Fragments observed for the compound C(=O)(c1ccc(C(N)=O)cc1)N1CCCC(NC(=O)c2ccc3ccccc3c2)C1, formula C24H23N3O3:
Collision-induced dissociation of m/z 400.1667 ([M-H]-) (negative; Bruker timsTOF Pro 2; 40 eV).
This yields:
**HIGH (over 30%)** 120.045 [C7H6NO-] 170.061 [C11H8NO-] 400.168 [C24H22N3O3-]
**MID (5 to 30%)** 163.050 [C8H7N2O2-] 229.099 [C13H13N2O2-] 236.109 [C16H14NO-] 272.104 [C14H14N3O3-] 357.158 [C23H21N2O2-]
